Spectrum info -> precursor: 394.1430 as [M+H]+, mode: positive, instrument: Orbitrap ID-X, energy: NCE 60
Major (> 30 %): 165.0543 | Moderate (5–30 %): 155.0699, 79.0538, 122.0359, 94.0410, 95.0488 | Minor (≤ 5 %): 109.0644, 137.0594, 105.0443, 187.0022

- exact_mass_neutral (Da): 393.1358
- Formula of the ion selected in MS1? C18H24N3O5S+
- Assign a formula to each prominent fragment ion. 165.0543 C9H9O3+; 95.0488 C6H7O+; 79.0538 C6H7+
- Neutral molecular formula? C18H23N3O5S
- Predicted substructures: amide; methoxy; benzene ring; piperidine; imidazole
- Compound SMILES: COc1ccc(C(=O)N2CCC(S(=O)(=O)c3nccn3C)CC2)cc1OC
